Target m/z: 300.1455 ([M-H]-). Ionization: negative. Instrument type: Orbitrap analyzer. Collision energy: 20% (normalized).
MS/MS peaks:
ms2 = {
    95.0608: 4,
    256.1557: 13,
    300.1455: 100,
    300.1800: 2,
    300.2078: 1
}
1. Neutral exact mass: 301.1539
2. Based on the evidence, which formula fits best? C15H19N5O2
3. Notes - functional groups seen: carboxylic acid, piperidine, pyrazole
4. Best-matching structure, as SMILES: Cc1cc(C)n(-c2ccc(N3CCCC(C(=O)O)C3)nn2)n1
